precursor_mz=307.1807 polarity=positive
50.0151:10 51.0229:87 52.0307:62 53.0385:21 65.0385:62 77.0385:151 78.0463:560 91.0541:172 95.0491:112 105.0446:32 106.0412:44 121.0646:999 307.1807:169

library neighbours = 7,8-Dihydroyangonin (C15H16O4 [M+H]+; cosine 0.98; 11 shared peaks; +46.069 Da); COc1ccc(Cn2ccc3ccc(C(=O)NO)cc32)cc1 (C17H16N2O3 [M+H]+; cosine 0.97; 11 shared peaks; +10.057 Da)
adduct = [M]+
formula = C20H23N2O+
fragments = 121.0646 C8H9O+; 106.0412 C7H6O+; 95.0491 C6H7O+; 91.0541 C7H7+; 78.0463 C6H6+; 77.0385 C6H5+; 65.0385 C5H5+
groups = methoxy; benzene ring; imidazole
name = Lepidiline C
smiles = COc1cccc(C[n+]2cn(Cc3ccccc3)c(C)c2C)c1
instrument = Orbitrap ID-X, MSn scans merged into one pseudo-MS2
collision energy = NCE 20/30/40/60 merged
